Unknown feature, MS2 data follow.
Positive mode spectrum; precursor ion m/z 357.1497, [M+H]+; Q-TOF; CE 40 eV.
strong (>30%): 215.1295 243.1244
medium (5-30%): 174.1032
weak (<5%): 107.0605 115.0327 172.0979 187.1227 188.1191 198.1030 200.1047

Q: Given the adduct [M+H]+, what is the neutral mass? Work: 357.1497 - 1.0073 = 356.1424 Da.
77 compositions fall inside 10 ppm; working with C17H20N6OS (+1.4 ppm; RDBE 11).
Product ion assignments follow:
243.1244 C13H15N4O+, loss of C4H6N2S
215.1295 C12H15N4+, loss of C5H6N2OS
115.0327 C4H7N2S+, loss of C13H14N4O
Fragment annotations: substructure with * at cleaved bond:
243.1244 *C(=O)Cc1c(C)nn(-c2nc(C)cc(C)n2)c1C
215.1295 *Cc1c(C)nn(-c2nc(C)cc(C)n2)c1C
115.0327 *Nc1nc(C)cs1
Solution: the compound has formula C17H20N6OS and SMILES Cc1cc(C)nc(-n2nc(C)c(CC(=O)Nc3nc(C)cs3)c2C)n1.
